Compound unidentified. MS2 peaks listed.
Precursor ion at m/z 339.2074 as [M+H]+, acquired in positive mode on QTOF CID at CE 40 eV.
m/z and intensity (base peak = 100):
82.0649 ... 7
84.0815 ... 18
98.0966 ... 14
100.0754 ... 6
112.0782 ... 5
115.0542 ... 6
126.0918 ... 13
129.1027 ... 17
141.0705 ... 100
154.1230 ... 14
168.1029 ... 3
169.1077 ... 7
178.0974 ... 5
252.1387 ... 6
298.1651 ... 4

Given [M+H]+, one obtains M = 339.2074 - 1.0073 = 338.2001 Da.
10 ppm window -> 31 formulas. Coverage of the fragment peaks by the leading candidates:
C14H26N8S 0.0 ppm, 96%
C12H28FN6O2P +1.7 ppm, 91%
C21H26N2O2 +2.1 ppm, 95%
C14H23FN8O +6.6 ppm, 96%
C17H22N8 +10.0 ppm, 97%
The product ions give C21H26N2O2 and C17H22N8 the same support; formula: C21H26N2O2 (+2.1 ppm, RDBE 10).
Reading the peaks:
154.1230 C9H16NO+, loss of C12H11NO
141.0705 C11H9+, loss of C10H18N2O2
129.1027 C6H13N2O+, loss of C15H14O
126.0918 C7H12NO+, loss of C14H15NO
98.0966 C6H12N+, loss of C15H15NO2
84.0815 C5H10N+, loss of C16H17NO2
82.0649 C5H8N+, loss of C16H19NO2
With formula C21H26N2O2, the structure that explains the spectrum is C1(N2CCOCC2)CN(C(=O)Cc2cccc3ccccc23)CC1C.
Chiral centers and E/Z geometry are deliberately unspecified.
